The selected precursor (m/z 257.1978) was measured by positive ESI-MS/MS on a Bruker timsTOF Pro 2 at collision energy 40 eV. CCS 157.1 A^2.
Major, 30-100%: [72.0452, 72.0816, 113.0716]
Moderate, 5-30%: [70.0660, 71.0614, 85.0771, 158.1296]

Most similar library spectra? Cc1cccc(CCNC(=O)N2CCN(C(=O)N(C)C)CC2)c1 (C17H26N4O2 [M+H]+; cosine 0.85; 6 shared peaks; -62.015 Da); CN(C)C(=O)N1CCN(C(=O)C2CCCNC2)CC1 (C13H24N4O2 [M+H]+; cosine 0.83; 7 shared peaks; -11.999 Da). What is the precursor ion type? [M+H]+. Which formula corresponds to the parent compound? C12H24N4O2. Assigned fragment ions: 158.1296 C7H16N3O+; 113.0716 C5H9N2O+; 85.0771 C4H9N2+; 72.0816 C4H10N+; 72.0452 C3H6NO+. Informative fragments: 72.0816 = valine immonium. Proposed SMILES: CC(C)C(N)C(=O)N1CCN(C(=O)N(C)C)CC1. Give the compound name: 4-[(2S)-2-amino-3-methylbutanoyl]-N,N-dimethylpiperazine-1-carboxamide.
